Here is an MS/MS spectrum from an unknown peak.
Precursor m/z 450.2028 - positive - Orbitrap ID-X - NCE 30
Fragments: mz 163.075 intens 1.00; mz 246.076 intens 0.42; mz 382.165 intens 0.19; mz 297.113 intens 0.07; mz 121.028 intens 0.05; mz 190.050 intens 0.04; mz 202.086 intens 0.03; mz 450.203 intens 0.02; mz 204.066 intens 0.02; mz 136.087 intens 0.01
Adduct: [M+H]+
Formula: C25H27N3O5
Smiles: C(CCN1C(=O)C(=O)C(=C(O)c2ccc(OCCC)cc2)C1c1ccc(C)o1)n1ccnc1
